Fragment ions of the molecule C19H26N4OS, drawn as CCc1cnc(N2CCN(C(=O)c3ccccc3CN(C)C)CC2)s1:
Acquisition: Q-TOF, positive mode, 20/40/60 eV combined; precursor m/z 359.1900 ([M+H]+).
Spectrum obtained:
30-100%: 119.0498,162.0921. 5-30%: 91.0546,181.0801,359.1909. 0-5%: 314.1324.
CCS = 184.1
